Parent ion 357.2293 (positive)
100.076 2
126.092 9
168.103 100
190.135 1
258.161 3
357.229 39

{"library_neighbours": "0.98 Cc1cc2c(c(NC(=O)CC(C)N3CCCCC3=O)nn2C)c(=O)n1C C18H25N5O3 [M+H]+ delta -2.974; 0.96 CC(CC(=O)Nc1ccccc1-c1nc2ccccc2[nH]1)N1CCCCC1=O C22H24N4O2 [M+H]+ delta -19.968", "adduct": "[M+H]+", "neutral_mass": "356.2212", "formula": "C20H28N4O2", "fragments": "258.161 C15H20N3O+; 168.103 C9H14NO2+; 126.092 C7H12NO+", "smiles": "CC(CC(=O)Nc1ccc2[nH]c(C(C)(C)C)nc2c1)N1CCCCC1=O", "instrument": "Bruker timsTOF Pro 2", "collision_energy": "20 eV", "ccs": "199.4"}
